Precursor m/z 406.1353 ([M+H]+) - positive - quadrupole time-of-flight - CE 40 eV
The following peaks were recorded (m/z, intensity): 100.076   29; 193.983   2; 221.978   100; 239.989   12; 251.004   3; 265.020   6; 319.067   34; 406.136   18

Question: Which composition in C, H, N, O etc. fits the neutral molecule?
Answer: C20H24ClN3O2S
Question: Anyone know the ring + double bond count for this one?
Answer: 10
Question: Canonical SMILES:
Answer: O=C(c1csc(-c2ccc(Cl)cc2)n1)N1CCCC(CN2CCOCC2)C1
Question: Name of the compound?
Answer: 4-{[(3R)-1-[2-(4-chlorophenyl)-1,3-thiazole-4-carbonyl]piperidin-3-yl]methyl}morpholine
